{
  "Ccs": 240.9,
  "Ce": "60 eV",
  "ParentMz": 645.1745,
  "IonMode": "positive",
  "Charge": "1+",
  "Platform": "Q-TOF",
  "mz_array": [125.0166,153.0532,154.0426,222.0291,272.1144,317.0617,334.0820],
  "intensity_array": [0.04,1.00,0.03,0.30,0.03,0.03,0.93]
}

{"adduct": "[2M+Na]+", "formula": "C15H18ClNO4", "diagnostic_ions": "125.0166 = chlorobenzyl", "smiles": "COC1CC(C(=O)N(CC(=O)O)Cc2ccc(Cl)cc2)C1"}
